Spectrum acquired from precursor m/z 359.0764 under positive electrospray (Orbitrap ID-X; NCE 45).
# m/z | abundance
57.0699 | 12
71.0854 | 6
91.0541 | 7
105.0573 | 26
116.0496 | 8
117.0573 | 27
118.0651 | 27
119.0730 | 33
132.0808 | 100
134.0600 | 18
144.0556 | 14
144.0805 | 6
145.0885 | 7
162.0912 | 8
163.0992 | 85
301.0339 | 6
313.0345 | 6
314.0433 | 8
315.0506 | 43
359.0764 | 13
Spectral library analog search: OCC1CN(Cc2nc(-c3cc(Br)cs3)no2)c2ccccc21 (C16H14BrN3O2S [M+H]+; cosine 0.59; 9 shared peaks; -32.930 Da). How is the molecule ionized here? [M+H]+. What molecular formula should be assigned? C16H14ClF3N2O2. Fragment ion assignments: 315.0506 C14H11ClF3N2O+; 163.0992 C10H13NO+; 134.0600 C8H8NO+; 132.0808 C9H10N+; 119.0730 C8H9N+; 118.0651 C8H8N+; 117.0573 C8H7N+; 105.0573 C7H7N+. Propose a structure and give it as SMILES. FC(F)(F)c1cnc(Oc2ccc(N3CCOCC3)cc2)c(Cl)c1.
